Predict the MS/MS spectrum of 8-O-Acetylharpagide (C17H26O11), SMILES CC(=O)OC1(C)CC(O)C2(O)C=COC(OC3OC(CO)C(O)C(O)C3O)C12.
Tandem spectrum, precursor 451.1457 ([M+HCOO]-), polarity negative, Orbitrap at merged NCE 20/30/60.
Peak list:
faint, below 5% | 121.0291 131.0347
moderate, 5-30% | 89.0241 183.0658 165.0553 119.0347 71.0135 139.0398 101.0241 161.0453 113.0242 405.1393 143.0348 345.1173 451.1465 99.0085
intense, above 30% of base peak | 44.9978 179.0558 59.0135
